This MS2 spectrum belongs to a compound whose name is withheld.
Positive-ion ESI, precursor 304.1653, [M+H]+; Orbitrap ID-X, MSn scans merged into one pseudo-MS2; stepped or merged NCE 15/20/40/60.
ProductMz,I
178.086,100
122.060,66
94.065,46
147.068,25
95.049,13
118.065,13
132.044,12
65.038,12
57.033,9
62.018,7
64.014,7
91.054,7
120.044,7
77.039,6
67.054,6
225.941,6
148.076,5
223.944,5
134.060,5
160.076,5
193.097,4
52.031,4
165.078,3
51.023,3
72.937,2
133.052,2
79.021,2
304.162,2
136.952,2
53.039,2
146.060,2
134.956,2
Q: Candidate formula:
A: C16H21N3O3
Q: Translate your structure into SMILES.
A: CC(C)Cc1noc(CN2CC(CO)Oc3ccccc32)n1
